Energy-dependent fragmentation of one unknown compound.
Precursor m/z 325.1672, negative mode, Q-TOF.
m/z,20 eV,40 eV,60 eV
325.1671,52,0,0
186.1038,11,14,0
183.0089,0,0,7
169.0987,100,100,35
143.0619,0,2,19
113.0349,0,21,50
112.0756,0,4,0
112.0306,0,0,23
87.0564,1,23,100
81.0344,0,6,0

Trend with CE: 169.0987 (C8H13N2O2-) dominant early, 87.0564 (C3H7N2O-) dominant late.
{"adduct": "[M-H]-", "fragments": "186.1038 C11H12N3-; 169.0987 C8H13N2O2-; 143.0619 C9H7N2-; 113.0349 C4H5N2O2-; 87.0564 C3H7N2O-", "formula": "C18H22N4O2", "smiles": "CN(Cc1cc(-c2ccccc2)[nH]n1)C(=O)CN1CCCCC1=O"}
